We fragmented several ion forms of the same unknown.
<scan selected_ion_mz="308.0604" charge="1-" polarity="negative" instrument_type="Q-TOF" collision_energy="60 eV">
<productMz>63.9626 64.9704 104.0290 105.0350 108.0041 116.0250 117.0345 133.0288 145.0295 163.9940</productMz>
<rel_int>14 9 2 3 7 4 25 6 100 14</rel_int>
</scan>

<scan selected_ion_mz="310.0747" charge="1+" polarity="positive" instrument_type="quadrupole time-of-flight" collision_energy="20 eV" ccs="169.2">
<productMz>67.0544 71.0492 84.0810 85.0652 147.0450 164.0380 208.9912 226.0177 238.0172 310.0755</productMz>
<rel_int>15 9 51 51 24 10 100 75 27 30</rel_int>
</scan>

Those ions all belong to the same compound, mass 309.0677 from 308.0604 as [M-H]-, 309.0674 from 310.0747 as [M+H]+.
Determine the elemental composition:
C14H15NO5S
What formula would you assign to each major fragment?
from the [M-H]- precursor, 163.9940 C8H4O2S-, 145.0295 C9H5O2-, 117.0345 C8H5O-, 64.9704 HO2S-, 63.9626 O2S-
Compound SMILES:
O=c1ccc2cc(S(=O)(=O)NCC3CCCO3)ccc2o1
Compound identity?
2-oxo-N-[(oxolan-2-yl)methyl]-2H-chromene-6-sulfonamide
